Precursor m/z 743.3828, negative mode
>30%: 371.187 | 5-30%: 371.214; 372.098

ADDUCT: [2M-H]-
NEUTRAL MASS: 372.1950
FORMULA: C23H24N4O
FRAGMENTS: 371.187 C23H23N4O-
INSTRUMENT: Bruker timsTOF Pro 2
COLLISION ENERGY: 20 eV
CCS: 280.3
